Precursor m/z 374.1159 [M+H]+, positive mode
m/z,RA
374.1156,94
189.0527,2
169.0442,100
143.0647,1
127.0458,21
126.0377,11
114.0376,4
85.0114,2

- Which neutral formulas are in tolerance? C24H14F3N (+2.1 ppm), C16H18F3N3O2S (+3.9 ppm), C15H18ClF2N5O2 (-8.3 ppm); 116 CHNOPSFCl formulas within 10 ppm
- Elemental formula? C16H18F3N3O2S
- Parent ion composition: C16H19F3N3O2S+
- m/z 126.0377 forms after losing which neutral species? C10H11F3N2O2
- Predicted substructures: urea, benzene ring, thiazole, trifluoromethyl
- Any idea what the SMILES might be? Cc1nc(C)c(CNC(=O)NC(C)c2ccc(OC(F)(F)F)cc2)s1
- MS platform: Bruker timsTOF Pro 2
- Collision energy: stepped 20/40/60 eV
